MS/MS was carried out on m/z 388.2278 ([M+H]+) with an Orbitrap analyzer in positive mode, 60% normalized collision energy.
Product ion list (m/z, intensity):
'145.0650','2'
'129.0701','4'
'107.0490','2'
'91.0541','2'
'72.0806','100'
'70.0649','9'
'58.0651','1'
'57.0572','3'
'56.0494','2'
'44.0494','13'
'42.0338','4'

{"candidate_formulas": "C15H34FN3O5S (+0.5 ppm), C26H29NO2 (+1.8 ppm), C21H30ClN5 (+4.0 ppm), C16H35F2N3OS2 (+4.0 ppm), C17H35ClFNO5 (+4.5 ppm); 26 CHNOPSFCl formulas within 5 ppm", "formula": "C26H29NO2", "fragments": "129.0701 C10H9+, 72.0806 C4H10N+, 70.0649 C4H8N+, 44.0494 C2H6N+, 42.0338 C2H4N+", "rdbe": "13", "np_class": "Shikimates and Phenylpropanoids / Flavonoids", "groups": "phenol; tertiary amine; benzene ring", "name": "4-Hydroxytamoxifen", "smiles": "CCC(=C(c1ccc(O)cc1)c1ccc(OCCN(C)C)cc1)c1ccccc1", "reported_from": "Penicillium aurantiacobrunneum"}
